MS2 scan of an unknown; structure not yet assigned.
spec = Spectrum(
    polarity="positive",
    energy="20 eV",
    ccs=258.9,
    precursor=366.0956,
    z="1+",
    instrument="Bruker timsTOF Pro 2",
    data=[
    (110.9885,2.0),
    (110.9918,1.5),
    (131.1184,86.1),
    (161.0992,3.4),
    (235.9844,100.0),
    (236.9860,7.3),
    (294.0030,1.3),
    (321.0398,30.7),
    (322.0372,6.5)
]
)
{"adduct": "[M+H]+", "formula": "C16H19N3O3S2", "smiles": "CCNC(=O)CN(CC)C(=O)c1ccsc1NC(=O)c1cccs1"}
